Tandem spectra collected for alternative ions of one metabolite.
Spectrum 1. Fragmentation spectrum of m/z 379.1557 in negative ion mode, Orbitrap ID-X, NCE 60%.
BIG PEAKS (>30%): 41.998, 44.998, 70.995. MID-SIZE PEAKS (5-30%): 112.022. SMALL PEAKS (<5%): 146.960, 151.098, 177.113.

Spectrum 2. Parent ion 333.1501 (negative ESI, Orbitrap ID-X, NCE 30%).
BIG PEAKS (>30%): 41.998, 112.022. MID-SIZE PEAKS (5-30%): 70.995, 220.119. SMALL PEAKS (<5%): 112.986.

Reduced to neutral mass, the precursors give 334.1575 from 379.1557 as [M+HCOO]-; 334.1574 from 333.1501 as [M-H]-.
Formula: C15H22N6OS
Fragments: from the [M-H]- precursor, 220.119 C10H14N5O-; 112.022 C5H6NS-; 41.998 CNO-
Smiles: CCNc1cc(NCCNC(=O)c2sc(C)nc2C)nc(C)n1
